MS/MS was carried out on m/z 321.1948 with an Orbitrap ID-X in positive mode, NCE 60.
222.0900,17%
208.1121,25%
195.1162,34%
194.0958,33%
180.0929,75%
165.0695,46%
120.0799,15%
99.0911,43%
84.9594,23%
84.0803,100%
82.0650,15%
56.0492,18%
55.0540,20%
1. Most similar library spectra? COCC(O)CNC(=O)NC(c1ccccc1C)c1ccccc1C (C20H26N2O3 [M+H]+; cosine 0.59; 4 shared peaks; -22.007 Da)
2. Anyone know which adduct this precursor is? [M+H-H2O]+
3. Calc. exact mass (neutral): 338.1994
4. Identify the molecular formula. C21H26N2O2
5. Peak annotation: 195.1162 C15H15+, 180.0929 C14H12+, 165.0695 C13H9+, 99.0911 C5H11N2+, 84.0803 C5H10N+
6. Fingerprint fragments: 84.0803 = tetrahydropyridinium (piperidine type)
7. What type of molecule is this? Benzene and substituted derivatives / Diphenylmethanes
8. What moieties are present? amide, alcohol, benzene ring, piperidine
9. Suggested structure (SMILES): Cc1cccc(C(O)(C(=O)NN2CCCCC2)c2cccc(C)c2)c1
10. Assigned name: 2-hydroxy-2,2-bis(3-methylphenyl)-N-(1-piperidinyl)acetamide
